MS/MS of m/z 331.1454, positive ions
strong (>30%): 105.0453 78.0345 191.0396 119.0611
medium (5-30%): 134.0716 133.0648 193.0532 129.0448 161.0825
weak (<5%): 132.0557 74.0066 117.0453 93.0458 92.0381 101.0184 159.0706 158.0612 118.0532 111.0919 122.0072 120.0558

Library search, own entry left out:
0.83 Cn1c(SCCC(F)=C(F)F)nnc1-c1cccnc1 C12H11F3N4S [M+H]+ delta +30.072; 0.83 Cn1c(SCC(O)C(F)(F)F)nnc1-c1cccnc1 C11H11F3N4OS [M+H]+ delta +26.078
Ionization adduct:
[M+H]+
Neutral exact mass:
330.1375
Formula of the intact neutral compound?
C14H18N8S
Assign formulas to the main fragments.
193.0532 C8H9N4S+; 191.0396 C8H7N4S+; 161.0825 C8H9N4+; 78.0345 C5H4N+
Elucidated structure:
CCCCn1nnnc1CSc1nnc(-c2cccnc2)n1C
Instrument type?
Bruker timsTOF Pro 2
Which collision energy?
60 eV
CCS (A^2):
181.6
